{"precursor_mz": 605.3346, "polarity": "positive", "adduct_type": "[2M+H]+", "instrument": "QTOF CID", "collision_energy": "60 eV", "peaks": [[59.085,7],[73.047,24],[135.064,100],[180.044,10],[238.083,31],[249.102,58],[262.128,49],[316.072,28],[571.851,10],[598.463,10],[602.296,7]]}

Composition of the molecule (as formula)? C17H22N2O3
Peak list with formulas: 59.085 C4H11+
RDB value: 8
Structural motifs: urea, benzene ring, furan
What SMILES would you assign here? Cc1oc2ccccc2c1CNC(=O)NCC1CCOCC1
